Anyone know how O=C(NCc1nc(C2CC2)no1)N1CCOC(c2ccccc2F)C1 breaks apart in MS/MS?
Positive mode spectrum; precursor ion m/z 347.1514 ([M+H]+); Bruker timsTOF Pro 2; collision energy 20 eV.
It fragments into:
	72.0458(4)
	109.0412(5)
	139.0561(3)
	140.0828(5)
	164.0879(4)
	166.0618(12)
	180.0829(7)
	182.0986(100)
	190.0672(2)
	208.0778(72)
	209.1041(6)
	237.1043(11)
	252.1153(3)
	329.1418(2)
	347.1530(62)
Collision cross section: 184.3
